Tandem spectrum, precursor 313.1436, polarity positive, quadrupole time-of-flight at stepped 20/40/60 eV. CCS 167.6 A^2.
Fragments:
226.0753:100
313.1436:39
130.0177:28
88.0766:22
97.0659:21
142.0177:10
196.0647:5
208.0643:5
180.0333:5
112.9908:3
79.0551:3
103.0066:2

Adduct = [M+H]+
Formula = C14H21ClN4O2
Smiles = Clc1cnc(NCC2(N3CCOCC3)CCOCC2)nc1
